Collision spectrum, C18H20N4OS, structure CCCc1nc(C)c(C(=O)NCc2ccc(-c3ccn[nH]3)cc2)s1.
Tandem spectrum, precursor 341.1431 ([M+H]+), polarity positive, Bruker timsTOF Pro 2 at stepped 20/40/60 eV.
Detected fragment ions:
abundant [above 30% of base peak]: 157.077. less abundant [5-30%]: 113.030 / 127.055 / 128.063 / 341.144. low abundance [below 5%]: 142.069 / 145.077 / 168.049 / 197.075.
